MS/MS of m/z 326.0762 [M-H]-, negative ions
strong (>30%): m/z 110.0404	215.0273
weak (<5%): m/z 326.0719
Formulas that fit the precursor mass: C15H16F2NO3P (-0.3 ppm), C17H14FN3OS (-2.1 ppm), C9H16ClF2N7S (-3.0 ppm), C8H13F3N7O2P (+4.4 ppm); 36 CHNOPSFCl formulas within 5 ppm. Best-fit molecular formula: C17H14FN3OS. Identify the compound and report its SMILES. O=C(NCc1cccnc1-c1cccs1)Nc1ccccc1F. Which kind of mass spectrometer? Orbitrap ID-X. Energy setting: 20% (normalized).
